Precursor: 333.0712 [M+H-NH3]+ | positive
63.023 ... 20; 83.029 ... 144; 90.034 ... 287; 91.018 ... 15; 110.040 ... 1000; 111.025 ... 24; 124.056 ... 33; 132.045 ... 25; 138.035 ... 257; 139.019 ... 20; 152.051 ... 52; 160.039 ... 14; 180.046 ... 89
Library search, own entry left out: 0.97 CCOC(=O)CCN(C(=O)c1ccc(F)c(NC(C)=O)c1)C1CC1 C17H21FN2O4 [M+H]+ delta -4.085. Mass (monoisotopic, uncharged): 349.0896. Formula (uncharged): C16H16FN3O3S. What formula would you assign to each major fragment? 138.035 C7H5FNO+; 110.040 C6H5FN+; 90.034 C6H4N+. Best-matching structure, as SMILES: CC(=O)Nc1cc(C(=O)Nc2sc(C)c(C)c2C(N)=O)ccc1F. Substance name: 2-(3-acetamido-4-fluorobenzamido)-4,5-dimethylthiophene-3-carboxamide. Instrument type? Bruker timsTOF Pro 2. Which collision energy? 60 eV. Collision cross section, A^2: 175.5.
